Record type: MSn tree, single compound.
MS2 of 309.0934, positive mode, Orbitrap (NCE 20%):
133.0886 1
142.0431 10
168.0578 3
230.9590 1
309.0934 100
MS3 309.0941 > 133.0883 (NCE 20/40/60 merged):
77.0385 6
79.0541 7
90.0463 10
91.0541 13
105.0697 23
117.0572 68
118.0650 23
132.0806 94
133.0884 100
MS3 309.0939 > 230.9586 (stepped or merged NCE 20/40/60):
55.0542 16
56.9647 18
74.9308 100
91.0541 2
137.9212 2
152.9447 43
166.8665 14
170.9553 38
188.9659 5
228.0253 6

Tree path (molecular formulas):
C14H18ClN4S+ -(C5H7ClN3S)-> C9H11N+
{"adduct": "[M+H]+", "formula": "C14H17ClN4S", "smiles": "Cc1nsc(N2CCN(c3cc(Cl)ccc3C)CC2)n1"}
